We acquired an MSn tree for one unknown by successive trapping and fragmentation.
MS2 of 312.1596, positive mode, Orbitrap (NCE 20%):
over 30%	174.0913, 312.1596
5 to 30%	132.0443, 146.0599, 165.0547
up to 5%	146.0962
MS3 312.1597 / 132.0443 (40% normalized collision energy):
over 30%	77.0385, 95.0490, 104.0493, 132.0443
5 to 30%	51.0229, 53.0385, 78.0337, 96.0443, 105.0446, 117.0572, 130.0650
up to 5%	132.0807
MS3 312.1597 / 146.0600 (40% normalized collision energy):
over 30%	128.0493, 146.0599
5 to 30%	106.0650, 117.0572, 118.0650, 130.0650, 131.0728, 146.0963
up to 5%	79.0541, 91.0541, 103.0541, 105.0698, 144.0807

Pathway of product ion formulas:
C19H22NO3+, minus C11H16O2 gives C8H6NO+
C19H22NO3+, minus C10H14O2 gives C9H8NO+
1. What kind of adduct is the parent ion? [M+H]+
2. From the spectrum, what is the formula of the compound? C19H21NO3
3. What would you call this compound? 1-(3,4-dimethoxybenzoyl)-2,3,4,5-tetrahydro-1H-1-benzazepine
4. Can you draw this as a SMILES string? c1ccc2c(c1)N(C(=O)c1ccc(OC)c(OC)c1)CCCC2
